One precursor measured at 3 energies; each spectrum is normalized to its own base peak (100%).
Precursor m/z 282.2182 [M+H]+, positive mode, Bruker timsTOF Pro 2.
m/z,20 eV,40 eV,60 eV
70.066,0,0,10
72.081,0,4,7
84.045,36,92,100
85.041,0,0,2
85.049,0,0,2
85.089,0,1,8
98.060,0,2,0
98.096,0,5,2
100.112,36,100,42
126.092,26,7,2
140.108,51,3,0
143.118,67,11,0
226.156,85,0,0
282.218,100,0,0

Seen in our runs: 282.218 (C15H28N3O2+) tops the low-energy scan, 84.045 (C4H6NO+) tops the high-energy scan.
fragments	226.156 C11H20N3O2+, 143.118 C7H15N2O+, 140.108 C8H14NO+, 126.092 C7H12NO+, 100.112 C6H14N+, 84.045 C4H6NO+
formula	C15H27N3O2
smiles	C=C(C)CN(CC)C(=O)NC1CC(=O)N(C(C)(C)C)C1
name	1-(1-tert-butyl-5-oxopyrrolidin-3-yl)-3-ethyl-3-(2-methylprop-2-en-1-yl)urea
